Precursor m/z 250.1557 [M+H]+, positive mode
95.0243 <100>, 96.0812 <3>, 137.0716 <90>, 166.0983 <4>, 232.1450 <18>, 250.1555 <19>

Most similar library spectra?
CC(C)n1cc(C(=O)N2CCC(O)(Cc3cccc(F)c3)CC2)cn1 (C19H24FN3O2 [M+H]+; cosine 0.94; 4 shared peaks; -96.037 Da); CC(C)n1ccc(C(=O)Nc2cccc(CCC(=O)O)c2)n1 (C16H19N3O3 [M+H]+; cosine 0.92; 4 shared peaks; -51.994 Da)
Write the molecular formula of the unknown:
C13H19N3O2
Q: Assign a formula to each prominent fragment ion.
232.1450 C13H18N3O+; 137.0716 C7H9N2O+; 95.0243 C4H3N2O+
Proposed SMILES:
c1(C(=O)N2CC(O)C3(CC3)C2)ccn(C(C)C)n1
What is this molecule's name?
5-[1-(propan-2-yl)-1H-pyrazole-3-carbonyl]-5-azaspiro[2.4]heptan-7-ol
Which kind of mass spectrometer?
Bruker timsTOF Pro 2
Energy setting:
stepped 20/40/60 eV
CCS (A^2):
157.7
